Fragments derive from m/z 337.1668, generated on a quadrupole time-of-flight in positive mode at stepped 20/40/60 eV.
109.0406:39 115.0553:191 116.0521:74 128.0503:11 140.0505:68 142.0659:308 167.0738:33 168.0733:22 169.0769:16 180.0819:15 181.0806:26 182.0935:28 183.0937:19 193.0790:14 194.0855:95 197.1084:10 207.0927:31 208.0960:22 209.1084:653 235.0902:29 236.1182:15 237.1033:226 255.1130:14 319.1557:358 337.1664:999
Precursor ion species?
[M+H]+
Molecular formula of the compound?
C19H20N4O2
Structure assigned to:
{2-[3-(3-cyclopropyl-1,2,4-oxadiazol-5-yl)pyrrolidin-1-yl]quinolin-3-yl}methanol
Which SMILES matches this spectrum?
OCc1cc2ccccc2nc1N1CCC(c2nc(C3CC3)no2)C1
